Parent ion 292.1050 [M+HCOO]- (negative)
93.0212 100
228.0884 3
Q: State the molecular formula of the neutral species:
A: C11H13N5O2
Q: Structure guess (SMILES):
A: N#Cc1ncn(CC(=O)N2CC(O)(C3CC3)C2)n1
Q: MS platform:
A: Bruker timsTOF Pro 2
Q: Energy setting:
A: stepped 20/40/60 eV
Q: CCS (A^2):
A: 162.9
